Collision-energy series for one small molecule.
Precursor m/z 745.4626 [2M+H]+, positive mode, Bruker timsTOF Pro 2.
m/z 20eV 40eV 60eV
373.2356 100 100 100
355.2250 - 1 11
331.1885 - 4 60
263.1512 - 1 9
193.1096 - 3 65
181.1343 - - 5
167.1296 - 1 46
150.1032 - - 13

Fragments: 373.2356 C19H29N6O2+; 355.2250 C19H27N6O+; 331.1885 C16H23N6O2+; 193.1096 C9H13N4O+; 167.1296 C8H15N4+; 150.1032 C8H12N3+
Formula: C19H28N6O2
Smiles: CC(C)n1nccc1C1OCCC1C(=O)NCc1nnc(C2CCC2)n1C
